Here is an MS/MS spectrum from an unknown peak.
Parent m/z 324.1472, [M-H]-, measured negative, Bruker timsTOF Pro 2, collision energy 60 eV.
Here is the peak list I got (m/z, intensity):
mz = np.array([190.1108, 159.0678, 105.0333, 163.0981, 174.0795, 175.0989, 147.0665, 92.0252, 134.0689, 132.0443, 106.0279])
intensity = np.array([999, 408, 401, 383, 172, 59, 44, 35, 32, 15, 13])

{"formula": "C17H19N5O2", "smiles": "c1cc(NCc2ccc(C(=O)O)cc2)nn2c(C(C)(C)C)nnc12"}
